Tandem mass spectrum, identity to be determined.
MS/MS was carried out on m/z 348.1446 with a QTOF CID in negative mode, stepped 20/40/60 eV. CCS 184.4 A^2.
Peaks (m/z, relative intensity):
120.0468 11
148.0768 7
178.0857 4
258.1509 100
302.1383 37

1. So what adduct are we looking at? [M+HCOO]-
2. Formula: C17H21NO4
3. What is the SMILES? COc1cc(CNC(=O)C2C3CCCCC32)ccc1C(=O)O
